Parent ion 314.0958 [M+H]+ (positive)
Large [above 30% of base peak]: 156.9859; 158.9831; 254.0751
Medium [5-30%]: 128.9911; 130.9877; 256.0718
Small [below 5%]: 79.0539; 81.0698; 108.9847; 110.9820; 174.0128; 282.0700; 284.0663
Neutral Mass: 313.0881
Candidate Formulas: C15H17ClFNO3 (+1.4 ppm), C12H16F4NO2P (+9.7 ppm), C11H13ClFN7O (+9.9 ppm); 53 CHNOPSFCl formulas within 10 ppm
Formula: C15H17ClFNO3
Fragments: 254.0751 C13H14ClFNO+; 156.9859 C7H3ClFO+; 128.9911 C6H3ClF+; 81.0698 C6H9+
Groups: ester; amide; methoxy; benzene ring; aryl fluoride; aryl chloride
Smiles: c1(F)cccc(Cl)c1C(=O)NC1(C(=O)OC)CCCCC1
Instrument: Bruker timsTOF Pro 2
Collision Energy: 20/40/60 eV combined
Ccs: 163.8
